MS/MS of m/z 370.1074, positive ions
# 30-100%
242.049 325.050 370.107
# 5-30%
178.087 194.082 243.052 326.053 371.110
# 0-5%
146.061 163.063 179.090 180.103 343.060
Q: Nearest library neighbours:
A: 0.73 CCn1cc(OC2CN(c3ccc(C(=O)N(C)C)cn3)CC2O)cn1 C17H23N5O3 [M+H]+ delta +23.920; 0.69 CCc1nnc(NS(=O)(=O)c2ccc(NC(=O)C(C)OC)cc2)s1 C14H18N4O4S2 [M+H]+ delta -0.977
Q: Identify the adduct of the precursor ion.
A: [M+H]+
Q: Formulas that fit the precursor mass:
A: C13H19ClF3N5S (-0.2 ppm), C15H19N3O6S (+1.8 ppm), C10H20ClN7O4S (+4.1 ppm), C15H20ClN5O2S (-6.8 ppm), C9H23ClF2N5O2PS (+9.4 ppm); 122 CHNOPSFCl formulas within 10 ppm
Q: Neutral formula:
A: C15H19N3O6S
Q: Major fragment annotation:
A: 325.050 C13H13N2O6S+; 242.049 C10H12NO4S+; 178.087 C10H12NO2+; 146.061 C9H8NO+
Q: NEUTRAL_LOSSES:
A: C2H7N (dimethylamine or ethylamine) to 325.050
Q: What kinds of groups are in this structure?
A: amide, imide, methoxy, sulfonamide, benzene ring
Q: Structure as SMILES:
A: COc1ccc(S(=O)(=O)NC2CC(=O)N(C)C2=O)cc1C(=O)N(C)C
Q: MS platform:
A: Bruker timsTOF Pro 2
Q: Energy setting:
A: 20 eV
Q: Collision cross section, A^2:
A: 180.8
